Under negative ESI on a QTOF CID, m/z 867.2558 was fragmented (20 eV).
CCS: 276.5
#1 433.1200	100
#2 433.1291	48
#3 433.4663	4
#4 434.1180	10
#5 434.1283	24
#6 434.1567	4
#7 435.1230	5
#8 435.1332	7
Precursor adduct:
[2M-H]-
Calc. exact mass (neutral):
434.1312
What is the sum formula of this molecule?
C21H23FN2O5S
